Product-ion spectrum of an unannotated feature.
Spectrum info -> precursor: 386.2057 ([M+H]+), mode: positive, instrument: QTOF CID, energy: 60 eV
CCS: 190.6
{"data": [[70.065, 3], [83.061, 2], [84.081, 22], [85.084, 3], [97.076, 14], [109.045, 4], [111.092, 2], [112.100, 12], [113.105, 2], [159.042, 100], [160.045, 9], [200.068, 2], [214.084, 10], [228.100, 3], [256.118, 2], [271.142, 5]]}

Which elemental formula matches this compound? C19H26F3N3O2
Identify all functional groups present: amide, tertiary amine, benzene ring, piperazine, morpholine, trifluoromethyl
Inferred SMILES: CC(C(=O)N1CCOCC1)N1CCN(Cc2cccc(C(F)(F)F)c2)CC1
Substance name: 1-(morpholin-4-yl)-2-(4-{[3-(trifluoromethyl)phenyl]methyl}piperazin-1-yl)propan-1-one
